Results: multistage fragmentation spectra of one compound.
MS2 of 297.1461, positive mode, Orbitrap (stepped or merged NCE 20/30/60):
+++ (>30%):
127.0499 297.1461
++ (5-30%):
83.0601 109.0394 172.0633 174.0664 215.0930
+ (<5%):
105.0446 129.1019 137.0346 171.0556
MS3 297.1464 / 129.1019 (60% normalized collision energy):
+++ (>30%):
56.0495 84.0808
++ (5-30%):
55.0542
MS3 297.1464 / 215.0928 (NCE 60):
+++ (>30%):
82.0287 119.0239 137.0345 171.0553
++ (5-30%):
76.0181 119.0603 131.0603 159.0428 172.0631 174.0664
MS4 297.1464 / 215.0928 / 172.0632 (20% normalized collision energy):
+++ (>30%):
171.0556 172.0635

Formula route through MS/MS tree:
C15H17N6O+, minus C4H6N2 gives C11H11N4O+, minus CH3N2 gives C10H8N2O+
Which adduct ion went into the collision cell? [M+H]+
So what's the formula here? C15H16N6O
Enter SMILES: Cc1cc(C)n(-c2ccc(NC(=O)c3cn(C)cn3)cn2)n1
